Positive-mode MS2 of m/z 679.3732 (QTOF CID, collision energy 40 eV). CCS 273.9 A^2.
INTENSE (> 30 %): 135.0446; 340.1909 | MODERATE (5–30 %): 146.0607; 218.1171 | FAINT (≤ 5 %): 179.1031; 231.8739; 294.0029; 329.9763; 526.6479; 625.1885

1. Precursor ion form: [2M+H]+
2. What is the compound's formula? C21H25NO3
3. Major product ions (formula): 340.1909 C21H26NO3+, 218.1171 C13H16NO2+, 135.0446 C8H7O2+
4. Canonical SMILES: Cc1cccc(C)c1OC1CCN(C(=O)c2cccc(CO)c2)CC1
